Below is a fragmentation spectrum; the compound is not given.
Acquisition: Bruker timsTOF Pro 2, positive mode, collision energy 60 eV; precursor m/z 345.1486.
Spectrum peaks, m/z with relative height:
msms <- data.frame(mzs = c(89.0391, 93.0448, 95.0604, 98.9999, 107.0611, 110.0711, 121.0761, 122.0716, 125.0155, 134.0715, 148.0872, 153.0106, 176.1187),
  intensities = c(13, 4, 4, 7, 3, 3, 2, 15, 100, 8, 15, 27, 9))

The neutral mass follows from [M+H]+ as 345.1486 - 1.0073 = 344.1413 Da.
Accurate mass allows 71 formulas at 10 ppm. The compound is C18H21ClN4O (+2.7 ppm, 10 rings plus double bonds).
Here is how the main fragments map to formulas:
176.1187 C10H14N3+, loss of C8H8ClNO
153.0106 C8H6ClO+, loss of C10H16N4
148.0872 C8H10N3+, loss of C10H12ClNO
134.0715 C7H8N3+, loss of C11H14ClNO
125.0155 C7H6Cl+, loss of C11H16N4O; chlorobenzyl
122.0716 C6H8N3+, loss of C12H14ClNO
89.0391 C7H5+, loss of C11H17ClN4O
Annotated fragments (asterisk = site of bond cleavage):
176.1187 *C1CCCN(c2ccc(C)nn2)C1
153.0106 *C(=O)c1cccc(Cl)c1C
125.0155 *c1cccc(Cl)c1C
89.0391 *c1cccc(*)c1C
The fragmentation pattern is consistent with Cc1ccc(N2CCCC(NC(=O)c3cccc(Cl)c3C)C2)nn1, formula C18H21ClN4O.
